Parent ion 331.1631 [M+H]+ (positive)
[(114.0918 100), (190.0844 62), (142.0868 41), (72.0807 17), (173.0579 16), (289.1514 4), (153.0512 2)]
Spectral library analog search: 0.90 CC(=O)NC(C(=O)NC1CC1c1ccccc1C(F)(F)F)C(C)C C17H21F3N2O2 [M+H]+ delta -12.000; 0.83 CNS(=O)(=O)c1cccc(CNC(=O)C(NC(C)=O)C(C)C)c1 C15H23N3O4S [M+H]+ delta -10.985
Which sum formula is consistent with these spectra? C16H21F3N2O2
Write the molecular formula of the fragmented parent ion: C16H22F3N2O2+
Fragment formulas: 289.1514 C14H20F3N2O+, 190.0844 C9H11F3N+, 173.0579 C9H8F3+, 142.0868 C7H12NO2+, 114.0918 C6H12NO+, 72.0807 C4H10N+
Characteristic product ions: 72.0807 = valine immonium
Functional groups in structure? amide, benzene ring, trifluoromethyl
Deduced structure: c1cc(CCNC(=O)C(NC(C)=O)C(C)C)ccc1C(F)(F)F
What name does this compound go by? 2-acetamido-3-methyl-N-{2-[4-(trifluoromethyl)phenyl]ethyl}butanamide
Which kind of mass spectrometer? Bruker timsTOF Pro 2
Energy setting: 20 eV
Collision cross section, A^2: 171.0
